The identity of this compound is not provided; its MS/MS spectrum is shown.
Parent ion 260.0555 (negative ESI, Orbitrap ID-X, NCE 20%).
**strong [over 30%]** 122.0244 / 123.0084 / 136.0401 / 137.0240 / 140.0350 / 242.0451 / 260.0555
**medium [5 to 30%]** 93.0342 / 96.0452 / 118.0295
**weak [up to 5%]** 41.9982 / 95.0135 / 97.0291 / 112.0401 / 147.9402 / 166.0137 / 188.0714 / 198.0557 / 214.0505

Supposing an [M-H]- ion, M works out to 260.0555 + 1.0073 = 261.0628 Da.
Exam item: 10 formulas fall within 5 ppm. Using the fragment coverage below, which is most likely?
C7H12N5O4P +0.3 ppm, 89%
C8H12ClN5O3 -0.3 ppm, 89%
C11H13F2NO2S -2.8 ppm, 99%
C13H11NO5 -3.6 ppm, 99%
Equal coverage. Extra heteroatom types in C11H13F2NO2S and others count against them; C13H11NO5 stands (-3.6 ppm, RDBE 9).
Explained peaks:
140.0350 C6H6NO3-, loss of C7H4O2
137.0240 C7H5O3-, loss of C6H5NO2
136.0401 C7H6NO2-, loss of C6H4O3
123.0084 C6H3O3-, loss of C7H7NO2
122.0244 C6H4NO2-, loss of C7H6O3
Substructures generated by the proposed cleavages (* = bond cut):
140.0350 *NC1=CC(=O)C2OC2C1O
136.0401 *NC(=O)c1ccccc1O
123.0084 *C1=CC(=O)C2OC2C1O
122.0244 *NC1=CC(=O)C2OC2C1*
Structure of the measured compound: (+)-DHMEQ, C13H11NO5, C(=O)(NC1=CC(=O)C2OC2C1O)c1ccccc1O.
